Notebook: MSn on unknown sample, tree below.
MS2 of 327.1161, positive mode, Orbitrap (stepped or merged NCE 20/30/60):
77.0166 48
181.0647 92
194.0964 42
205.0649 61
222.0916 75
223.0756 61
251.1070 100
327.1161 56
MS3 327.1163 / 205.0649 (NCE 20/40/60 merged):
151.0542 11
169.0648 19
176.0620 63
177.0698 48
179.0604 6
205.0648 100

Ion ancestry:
C18H19N2O2S+, minus C3H10N2OS gives C15H9O+
1. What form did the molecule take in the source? [M+H]+
2. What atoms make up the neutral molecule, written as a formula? C18H18N2O2S
3. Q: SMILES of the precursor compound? CCOC(=O)C1=C(C)NC(=S)NC1c1ccc2ccccc2c1
